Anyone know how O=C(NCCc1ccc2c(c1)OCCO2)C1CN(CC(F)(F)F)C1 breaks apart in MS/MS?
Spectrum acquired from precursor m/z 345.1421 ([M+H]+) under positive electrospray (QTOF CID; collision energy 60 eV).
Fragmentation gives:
│ mass/charge │ I │ Ion │
│ 77.039 │ 5 │ C6H5+ │
│ 79.054 │ 4 │ C6H7+ │
│ 91.055 │ 100 │ C7H7+ │
│ 92.031 │ 3 │ C3H4F2N+ │
│ 105.071 │ 2 │  │
│ 107.049 │ 17 │ C7H7O+ │
│ 112.037 │ 2 │ C3H5F3N+ │
│ 115.055 │ 8 │ C9H7+ │
│ 117.070 │ 11 │ C9H9+ │
│ 119.049 │ 25 │ C8H7O+ │
│ 120.057 │ 10 │ C8H8O+ │
│ 135.044 │ 4 │ C8H7O2+ │
│ 137.060 │ 4 │ C8H9O2+ │
│ 163.076 │ 68 │ C10H11O2+ │
CCS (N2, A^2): 173.7
